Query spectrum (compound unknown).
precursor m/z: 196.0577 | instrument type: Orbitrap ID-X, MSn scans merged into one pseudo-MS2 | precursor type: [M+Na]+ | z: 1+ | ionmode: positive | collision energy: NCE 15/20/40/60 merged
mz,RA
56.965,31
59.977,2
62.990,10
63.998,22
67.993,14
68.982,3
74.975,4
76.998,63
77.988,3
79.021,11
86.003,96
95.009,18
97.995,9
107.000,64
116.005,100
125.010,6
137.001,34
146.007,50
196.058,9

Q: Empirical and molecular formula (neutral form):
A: C7H11NO4
Q: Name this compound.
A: 2-[(1-acetylazetidin-3-yl)oxy]acetic acid
Q: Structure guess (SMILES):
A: CC(=O)N1CC(OCC(=O)O)C1
